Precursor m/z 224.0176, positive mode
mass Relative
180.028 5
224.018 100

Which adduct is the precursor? [M+H]+. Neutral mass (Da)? 223.0103. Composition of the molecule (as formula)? C10H6FNO2S. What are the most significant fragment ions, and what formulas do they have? 180.028 C9H7FNS+. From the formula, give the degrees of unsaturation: 8. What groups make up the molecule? carboxylic acid, benzene ring, thiazole, aryl fluoride. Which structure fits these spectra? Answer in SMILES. O=C(O)c1cnc(-c2ccccc2F)s1. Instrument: Orbitrap ID-X. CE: NCE 20%.
